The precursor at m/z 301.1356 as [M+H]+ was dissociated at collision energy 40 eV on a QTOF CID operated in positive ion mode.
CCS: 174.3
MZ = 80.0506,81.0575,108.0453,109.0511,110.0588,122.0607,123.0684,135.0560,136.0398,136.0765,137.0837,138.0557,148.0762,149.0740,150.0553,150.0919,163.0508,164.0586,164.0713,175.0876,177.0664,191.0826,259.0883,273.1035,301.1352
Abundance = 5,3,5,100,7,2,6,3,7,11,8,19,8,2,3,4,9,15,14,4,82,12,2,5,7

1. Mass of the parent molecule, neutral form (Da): 300.1274
2. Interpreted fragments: 191.0826 C10H11N2O2+; 177.0664 C9H9N2O2+; 164.0586 C8H8N2O2+; 163.0508 C8H7N2O2+; 138.0557 C7H8NO2+; 136.0398 C7H6NO2+; 110.0588 C6H8NO+; 109.0511 C6H7NO+
3. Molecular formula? C17H17FN2O2
4. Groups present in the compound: amide, benzene ring, pyridine, aryl fluoride
5. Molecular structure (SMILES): Cn1cc(C(=O)N(Cc2cccc(F)c2)C2CC2)ccc1=O
6. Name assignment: N-cyclopropyl-N-[(3-fluorophenyl)methyl]-1-methyl-6-oxo-1,6-dihydropyridine-3-carboxamide
